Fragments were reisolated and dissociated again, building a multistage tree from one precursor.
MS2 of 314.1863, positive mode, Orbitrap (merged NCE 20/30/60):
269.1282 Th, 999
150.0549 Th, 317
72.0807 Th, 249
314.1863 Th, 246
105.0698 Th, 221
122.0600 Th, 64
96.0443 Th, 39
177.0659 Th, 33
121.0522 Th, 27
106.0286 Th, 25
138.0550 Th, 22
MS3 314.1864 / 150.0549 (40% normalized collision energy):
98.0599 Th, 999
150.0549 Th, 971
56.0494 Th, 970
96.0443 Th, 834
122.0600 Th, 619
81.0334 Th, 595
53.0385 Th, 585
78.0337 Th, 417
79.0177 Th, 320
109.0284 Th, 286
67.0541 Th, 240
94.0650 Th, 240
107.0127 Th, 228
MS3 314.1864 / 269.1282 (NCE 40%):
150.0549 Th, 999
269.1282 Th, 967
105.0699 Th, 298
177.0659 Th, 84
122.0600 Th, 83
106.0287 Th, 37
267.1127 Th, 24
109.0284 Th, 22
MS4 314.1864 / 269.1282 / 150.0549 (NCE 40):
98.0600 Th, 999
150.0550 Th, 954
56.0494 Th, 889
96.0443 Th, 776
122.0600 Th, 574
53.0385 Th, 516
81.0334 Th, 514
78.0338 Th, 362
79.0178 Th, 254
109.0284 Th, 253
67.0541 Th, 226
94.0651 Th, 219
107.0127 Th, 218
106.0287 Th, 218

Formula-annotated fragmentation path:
C18H24N3O2+, minus C10H16N2 gives C8H8NO2+
C18H24N3O2+, minus C2H7N gives C16H17N2O2+, minus C8H9N gives C8H8NO2+
What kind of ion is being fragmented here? [M+H]+
Identify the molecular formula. C18H23N3O2
Structure, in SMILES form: Cc1cccc(CNC(=O)c2ccc(=O)n(CCN(C)C)c2)c1
Name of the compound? 1-[2-(DIMETHYLAMINO)ETHYL]-N-[(3-METHYLPHENYL)METHYL]-6-OXO-1,6-DIHYDROPYRIDINE-3-CARBOXAMIDE
